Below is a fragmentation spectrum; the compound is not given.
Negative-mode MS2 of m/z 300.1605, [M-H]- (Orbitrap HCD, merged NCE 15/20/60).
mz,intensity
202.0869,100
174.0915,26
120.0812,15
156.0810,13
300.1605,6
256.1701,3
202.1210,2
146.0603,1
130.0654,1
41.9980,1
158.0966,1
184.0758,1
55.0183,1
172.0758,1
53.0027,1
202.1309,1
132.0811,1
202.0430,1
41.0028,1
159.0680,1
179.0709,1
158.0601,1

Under [M-H]-, neutral M equals 300.1605 + 1.0073 = 301.1678 Da.
Within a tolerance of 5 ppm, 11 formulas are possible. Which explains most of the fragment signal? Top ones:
C18H23NO3 -0.1 ppm, 98%
C8H21F2N7O3 +1.3 ppm, 89%
C11H23N7OS -2.3 ppm, 88%
Best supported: C18H23NO3, mass error -0.1 ppm, RDBE 8.
Main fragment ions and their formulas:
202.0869 C12H12NO2-, loss of C6H10O
174.0915 C11H12NO-, loss of C7H10O2
156.0810 C11H10N-, loss of C7H12O3
120.0812 C8H10N-, loss of C10H12O3
What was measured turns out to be Cc1ccc(C)c(NC(=O)C2CC(=O)OC23CCCCC3)c1, i.e. C18H23NO3.
